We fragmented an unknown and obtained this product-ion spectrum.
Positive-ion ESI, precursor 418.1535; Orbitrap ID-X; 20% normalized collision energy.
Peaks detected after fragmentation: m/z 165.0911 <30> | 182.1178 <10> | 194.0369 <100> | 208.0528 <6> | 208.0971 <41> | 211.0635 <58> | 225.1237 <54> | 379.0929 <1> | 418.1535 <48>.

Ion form [M+H]+; neutral M computed as 418.1535 - 1.0073 = 417.1462.
Of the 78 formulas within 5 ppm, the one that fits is C21H24ClN3O4 (+1.7 ppm, RDBE 11).
Here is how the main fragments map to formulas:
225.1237 C11H17N2O3+, loss of C10H8ClNO
211.0635 C10H12ClN2O+, loss of C11H13NO3
208.0971 C11H14NO3+, loss of C10H11ClN2O
194.0369 C10H9ClNO+, loss of C11H16N2O3
182.1178 C10H16NO2+, loss of C11H9ClN2O2
165.0911 C10H13O2+, loss of C11H12ClN3O2
Possible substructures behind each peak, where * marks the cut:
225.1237 *NC(=O)NCCc1ccc(OC)c(OC)c1
211.0635 *NC1CC(=O)N(c2ccc(Cl)cc2)C1
208.0971 *C(=O)NCCc1ccc(OC)c(OC)c1
194.0369 *C1CC(=O)N(c2ccc(Cl)cc2)C1
Structure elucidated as COc1ccc(CCNC(=O)NC2CC(=O)N(c3ccc(Cl)cc3)C2)cc1OC; its formula is C21H24ClN3O4.
